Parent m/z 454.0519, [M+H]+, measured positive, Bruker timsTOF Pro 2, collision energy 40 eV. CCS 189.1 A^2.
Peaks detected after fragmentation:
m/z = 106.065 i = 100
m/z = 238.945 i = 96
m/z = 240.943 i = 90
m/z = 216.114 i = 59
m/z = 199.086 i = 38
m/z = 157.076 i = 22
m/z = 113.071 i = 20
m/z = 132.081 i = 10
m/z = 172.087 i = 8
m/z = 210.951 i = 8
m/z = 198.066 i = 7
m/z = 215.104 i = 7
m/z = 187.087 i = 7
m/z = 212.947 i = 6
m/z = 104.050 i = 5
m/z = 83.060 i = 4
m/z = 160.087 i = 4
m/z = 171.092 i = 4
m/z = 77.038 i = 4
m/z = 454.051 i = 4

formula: C20H16BrN5O3
smiles: O=C1CCC(c2noc(-c3cc(Br)cc4[nH]c(=O)[nH]c34)n2)CN1c1ccccc1
